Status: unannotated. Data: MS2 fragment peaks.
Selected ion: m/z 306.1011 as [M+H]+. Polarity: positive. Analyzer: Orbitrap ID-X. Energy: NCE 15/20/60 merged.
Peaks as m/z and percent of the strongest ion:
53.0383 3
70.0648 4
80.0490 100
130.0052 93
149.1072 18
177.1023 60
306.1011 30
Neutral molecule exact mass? 305.0931
Formula, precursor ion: C15H17ClN3O2+
Dominant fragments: 177.1023 C10H13N2O+; 149.1072 C9H13N2+; 130.0052 C5H5ClNO+; 80.0490 C5H6N+; 70.0648 C4H8N+
Q: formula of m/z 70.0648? C4H8N+
What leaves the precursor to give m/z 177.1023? C5H4ClNO
Is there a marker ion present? 70.0648 = pyrrolinium (proline/pyrrolidine immonium)
Formula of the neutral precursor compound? C15H16ClN3O2
RDBE: 9
Key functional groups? amide; pyridine; pyrrolidine; aryl chloride
Candidate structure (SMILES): O=C(Cn1cccc1)N1CCC(Oc2ccncc2Cl)C1
